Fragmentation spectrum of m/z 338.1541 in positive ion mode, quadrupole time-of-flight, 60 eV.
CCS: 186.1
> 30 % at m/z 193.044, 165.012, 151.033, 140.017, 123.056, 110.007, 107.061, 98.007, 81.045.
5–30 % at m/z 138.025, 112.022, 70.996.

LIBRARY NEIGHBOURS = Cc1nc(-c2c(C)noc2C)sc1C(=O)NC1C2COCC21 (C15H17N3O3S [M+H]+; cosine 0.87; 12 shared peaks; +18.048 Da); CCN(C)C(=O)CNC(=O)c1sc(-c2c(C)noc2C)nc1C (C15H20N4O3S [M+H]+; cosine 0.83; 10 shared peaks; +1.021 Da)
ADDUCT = [M+H]+
CANDIDATE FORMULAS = C16H23N3O3S (+2.4 ppm), C11H23F4N3O2S (+6.3 ppm), C21H23NOS (-9.5 ppm); 47 CHNOPSFCl formulas within 10 ppm
FORMULA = C16H23N3O3S
PRECURSOR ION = C16H24N3O3S+
RDBE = 7
SMILES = CCC(C)(CNC(=O)c1sc(-c2c(C)noc2C)nc1C)OC
NAME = 2-(3,5-dimethyl-1,2-oxazol-4-yl)-N-(2-methoxy-2-methylbutyl)-4-methyl-1,3-thiazole-5-carboxamide
